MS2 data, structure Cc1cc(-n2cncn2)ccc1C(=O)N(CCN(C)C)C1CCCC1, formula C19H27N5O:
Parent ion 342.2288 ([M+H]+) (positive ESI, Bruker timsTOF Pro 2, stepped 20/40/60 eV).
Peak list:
# Big peaks
186.0670,229.1089,297.1715
# Mid-size peaks
104.0503,131.0612,132.0453,158.0719,159.0562,342.2291
# Small peaks
77.0390
CCS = 190.0
